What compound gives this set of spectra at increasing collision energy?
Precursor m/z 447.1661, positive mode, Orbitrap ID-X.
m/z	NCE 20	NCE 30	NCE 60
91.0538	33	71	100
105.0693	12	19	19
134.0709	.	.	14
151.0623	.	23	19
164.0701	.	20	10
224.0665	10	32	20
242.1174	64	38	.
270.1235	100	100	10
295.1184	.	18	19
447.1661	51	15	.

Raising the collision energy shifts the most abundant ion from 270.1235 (C15H16N3O2+) to 91.0538 (C7H7+).
Q: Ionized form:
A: [M+H]+
Q: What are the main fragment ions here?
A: 295.1184 C16H15N4O2+, 270.1235 C15H16N3O2+, 164.0701 C9H10NO2+, 134.0709 C7H8N3+, 91.0538 C7H7+
Q: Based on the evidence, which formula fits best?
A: C24H22N4O5
Q: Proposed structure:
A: Cn1c(=O)c2cc(C(=O)Nc3ccc4c(c3)OCCO4)n(Cc3ccccc3)c2n(C)c1=O
